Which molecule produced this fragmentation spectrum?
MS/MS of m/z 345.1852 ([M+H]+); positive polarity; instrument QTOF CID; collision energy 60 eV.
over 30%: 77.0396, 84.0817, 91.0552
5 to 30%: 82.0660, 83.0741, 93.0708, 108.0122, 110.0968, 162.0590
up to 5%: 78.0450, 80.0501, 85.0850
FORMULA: C16H28N2O4S
SMILES: CCOC1CC(NC(=O)C2CCN(S(C)(=O)=O)CC2)C12CCC2
